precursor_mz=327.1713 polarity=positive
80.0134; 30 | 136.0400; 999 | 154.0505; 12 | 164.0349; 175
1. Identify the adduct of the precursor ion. [M+H]+
2. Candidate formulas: C14H25F3N2OS (+0.2 ppm), C19H22N2O3 (+3.0 ppm), C10H27N6O2PS (-4.2 ppm), C14H28F2N2S2 (-6.7 ppm); 39 CHNOPSFCl formulas within 10 ppm
3. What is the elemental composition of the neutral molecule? C19H22N2O3
4. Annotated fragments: 164.0349 C8H6NO3+, 136.0400 C7H6NO2+
5. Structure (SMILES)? Cc1ccc(N(CC(C)C)C(=O)c2ccc3c(n2)OCCO3)cc1
6. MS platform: Bruker timsTOF Pro 2
7. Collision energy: 40 eV
8. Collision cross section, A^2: 179.4
